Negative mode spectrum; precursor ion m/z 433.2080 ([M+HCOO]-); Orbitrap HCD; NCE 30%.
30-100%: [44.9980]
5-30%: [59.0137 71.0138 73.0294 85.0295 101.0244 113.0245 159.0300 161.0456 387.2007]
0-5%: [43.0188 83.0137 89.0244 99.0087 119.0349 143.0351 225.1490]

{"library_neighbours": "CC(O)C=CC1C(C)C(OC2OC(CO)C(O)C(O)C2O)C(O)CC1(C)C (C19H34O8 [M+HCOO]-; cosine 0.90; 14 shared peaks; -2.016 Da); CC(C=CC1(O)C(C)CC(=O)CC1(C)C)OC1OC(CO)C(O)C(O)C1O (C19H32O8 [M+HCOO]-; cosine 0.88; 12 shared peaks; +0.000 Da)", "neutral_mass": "388.2097", "formula": "C19H32O8", "fragments": "161.0456 C6H9O5-, 101.0244 C4H5O3-, 44.9980 CHO2-", "class": "Terpene glycosides", "smiles": "CC(=O)CCC1=C(C)C(OC2OC(CO)C(O)C(O)C2O)C(O)CC1(C)C"}
